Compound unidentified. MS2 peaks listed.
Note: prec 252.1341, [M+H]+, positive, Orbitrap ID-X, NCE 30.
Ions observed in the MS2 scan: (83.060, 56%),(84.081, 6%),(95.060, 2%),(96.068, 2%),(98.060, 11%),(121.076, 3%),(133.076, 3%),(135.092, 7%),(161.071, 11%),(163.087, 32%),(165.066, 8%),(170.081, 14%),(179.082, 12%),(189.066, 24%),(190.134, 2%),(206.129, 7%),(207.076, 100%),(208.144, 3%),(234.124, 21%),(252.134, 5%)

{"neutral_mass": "251.1270", "precursor_ion": "C12H18N3O3+", "fragments": "234.124 C12H16N3O2+, 207.076 C10H11N2O3+, 189.066 C10H9N2O2+, 179.082 C9H11N2O2+, 170.081 C8H12NO3+, 163.087 C9H11N2O+, 161.071 C9H9N2O+, 83.060 C4H7N2+", "neutral_losses": "H2O (water) to 234.124, C2H7N (dimethylamine or ethylamine) to 207.076", "formula": "C12H17N3O3", "rdbe": "6", "groups": "carboxylic acid, lactam, imidazole", "smiles": "CCN1C(=O)CCC(C(=O)O)C1c1nccn1C"}
